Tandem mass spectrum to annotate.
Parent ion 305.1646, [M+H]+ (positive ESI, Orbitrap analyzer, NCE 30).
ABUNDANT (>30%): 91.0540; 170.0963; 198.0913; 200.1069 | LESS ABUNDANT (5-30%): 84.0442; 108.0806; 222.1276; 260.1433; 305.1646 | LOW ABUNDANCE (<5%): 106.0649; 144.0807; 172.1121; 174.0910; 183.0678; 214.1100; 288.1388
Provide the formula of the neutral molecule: C20H20N2O
What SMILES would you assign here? Cn1cc(C2CCC(=O)N2Cc2ccccc2)c2ccccc21
Compound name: 1-benzyl-5-(1-methylindol-3-yl)pyrrolidin-2-one
